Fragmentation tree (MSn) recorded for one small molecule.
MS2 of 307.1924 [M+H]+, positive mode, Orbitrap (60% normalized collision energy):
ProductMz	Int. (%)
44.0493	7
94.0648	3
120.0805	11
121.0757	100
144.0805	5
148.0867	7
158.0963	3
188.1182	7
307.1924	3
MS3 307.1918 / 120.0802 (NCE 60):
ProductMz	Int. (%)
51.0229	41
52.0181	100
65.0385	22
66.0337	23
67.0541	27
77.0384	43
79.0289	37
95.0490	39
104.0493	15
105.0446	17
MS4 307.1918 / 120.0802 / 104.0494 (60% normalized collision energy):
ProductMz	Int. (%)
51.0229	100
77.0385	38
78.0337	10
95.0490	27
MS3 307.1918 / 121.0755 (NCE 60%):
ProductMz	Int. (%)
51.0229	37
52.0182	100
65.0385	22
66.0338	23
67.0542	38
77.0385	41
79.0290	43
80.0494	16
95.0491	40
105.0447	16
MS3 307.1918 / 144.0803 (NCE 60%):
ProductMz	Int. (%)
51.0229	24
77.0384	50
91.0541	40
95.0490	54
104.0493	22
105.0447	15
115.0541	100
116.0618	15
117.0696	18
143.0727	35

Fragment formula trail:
C19H23N4+, minus C11H13N3 gives C8H10N+, minus CH4 gives C7H6N+
C19H23N4+, minus C12H14N2 gives C7H9N2+
C19H23N4+, minus C9H13N3 gives C10H10N+
Formula: C19H22N4
Smiles: C1CC1c1cc(N2CC3CN(c4ccccc4)CC3C2)ncn1
